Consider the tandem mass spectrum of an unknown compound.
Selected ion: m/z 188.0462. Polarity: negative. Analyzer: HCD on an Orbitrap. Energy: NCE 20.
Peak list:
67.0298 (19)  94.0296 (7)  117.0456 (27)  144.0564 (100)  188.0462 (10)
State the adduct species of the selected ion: [M-H]-. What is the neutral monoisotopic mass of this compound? 189.0538. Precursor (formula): C9H6N3O2-. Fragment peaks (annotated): 144.0564 C8H6N3-; 94.0296 C5H4NO-; 67.0298 C3H3N2-. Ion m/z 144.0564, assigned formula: C8H6N3-. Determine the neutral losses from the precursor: CO2 (carbon dioxide) to 144.0564. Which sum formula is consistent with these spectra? C9H7N3O2. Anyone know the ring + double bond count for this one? 8. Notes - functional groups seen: carboxylic acid, pyridine, pyrazole. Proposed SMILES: O=C(O)c1ccc(-n2cccn2)nc1. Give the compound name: 6-(1H-pyrazol-1-yl)nicotinic acid.
